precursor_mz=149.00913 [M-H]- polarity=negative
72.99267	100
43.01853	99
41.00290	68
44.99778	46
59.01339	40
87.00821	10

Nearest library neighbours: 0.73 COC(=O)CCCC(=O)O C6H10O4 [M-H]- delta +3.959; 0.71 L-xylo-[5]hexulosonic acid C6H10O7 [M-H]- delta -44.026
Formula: C4H6O6
What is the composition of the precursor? C4H5O6-
Annotate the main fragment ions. 72.99267 C2HO3-, 43.01853 C2H3O-, 41.00290 C2HO-
The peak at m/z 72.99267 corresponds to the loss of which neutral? C2H4O3
Characteristic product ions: 59.01339 = acetate or sugar cross-ring ion
Chemotaxonomic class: Organooxygen compounds / Carbohydrates and carbohydrate conjugates
Natural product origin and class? Fatty acids > Fatty Acids and Conjugates
Enter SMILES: C(O)(C(=O)O)C(O)C(=O)O
Structure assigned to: Tartaric acid
Instrument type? Orbitrap ID-X
Collision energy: 60% (normalized)
